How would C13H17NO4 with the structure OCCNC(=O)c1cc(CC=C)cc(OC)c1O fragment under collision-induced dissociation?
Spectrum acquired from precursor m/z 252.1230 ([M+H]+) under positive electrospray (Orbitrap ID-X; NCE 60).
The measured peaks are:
mz_array <- c(120.0568, 91.0539, 79.0539, 103.0539, 191.0704, 148.0518, 115.0540, 95.0489, 105.0696, 131.0489, 92.0617, 147.0439, 119.0489, 107.0489, 194.0574, 55.0176)
intensity_array <- c(100, 98, 72, 65, 55, 34, 32, 31, 30, 24, 23, 19, 19, 18, 15, 14)
ann <- c("C8H8O+", "C7H7+", "C6H7+", "C8H7+", "C11H11O3+", "C9H8O2+", "C9H7+", "C6H7O+", "C8H9+", "C9H7O+", "C7H8+", "C9H7O2+", "C8H7O+", "C7H7O+", "C10H10O4+", "C3H3O+")
